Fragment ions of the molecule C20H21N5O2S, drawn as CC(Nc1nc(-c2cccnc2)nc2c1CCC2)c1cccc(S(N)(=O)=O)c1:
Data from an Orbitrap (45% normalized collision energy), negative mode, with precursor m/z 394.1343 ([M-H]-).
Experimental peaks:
strong (>30%): 363.0941 [C19H15N4O2S-] 209.0840 [C12H9N4-] 79.9812 [H2NO2S-]
medium (5-30%): 394.1364 [C20H20N5O2S-] 299.1316 [C19H15N4-] 237.1155 [C14H13N4-] 211.0997 [C12H11N4-] 210.0919 183.0365 [C8H9NO2S-] 182.0286 [C8H8NO2S-] 156.0128 [C6H6NO2S-] 61.9705 [NOS-]
